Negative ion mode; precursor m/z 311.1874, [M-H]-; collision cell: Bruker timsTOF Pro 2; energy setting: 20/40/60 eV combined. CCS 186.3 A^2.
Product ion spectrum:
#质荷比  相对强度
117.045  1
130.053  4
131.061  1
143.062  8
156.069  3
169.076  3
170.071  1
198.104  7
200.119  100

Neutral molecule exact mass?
312.1950
Precursor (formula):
C18H23N4O-
Assign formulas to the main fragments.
200.119 C12H14N3-; 198.104 C12H12N3-; 143.062 C9H7N2-
Annotate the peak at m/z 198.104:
C12H12N3-
Which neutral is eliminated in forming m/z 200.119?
C6H9NO
Determine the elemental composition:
C18H24N4O
DBE:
9
What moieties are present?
urea; benzene ring; piperidine; imidazole
Compound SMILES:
O=C(NCC1CCC1)N1CCC(c2nc3ccccc3[nH]2)CC1
